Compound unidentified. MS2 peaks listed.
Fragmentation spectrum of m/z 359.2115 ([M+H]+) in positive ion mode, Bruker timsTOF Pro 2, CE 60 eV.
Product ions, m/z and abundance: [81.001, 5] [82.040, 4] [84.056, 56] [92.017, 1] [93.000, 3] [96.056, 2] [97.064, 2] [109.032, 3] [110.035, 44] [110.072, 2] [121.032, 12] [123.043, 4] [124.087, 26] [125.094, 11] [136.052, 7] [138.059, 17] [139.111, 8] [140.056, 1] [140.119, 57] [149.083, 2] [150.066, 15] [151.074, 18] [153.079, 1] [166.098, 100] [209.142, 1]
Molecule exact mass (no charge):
358.2039
Key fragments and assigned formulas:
166.098 C8H12N3O+; 140.119 C7H14N3+; 138.059 C4H12NO2S+
Identify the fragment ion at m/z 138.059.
C4H12NO2S+
Based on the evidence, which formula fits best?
C16H30N4O3S
Give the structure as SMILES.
CCS(=O)(=O)CCNC(=O)Nc1cc(C(C)(C)C)nn1C(C)(C)C
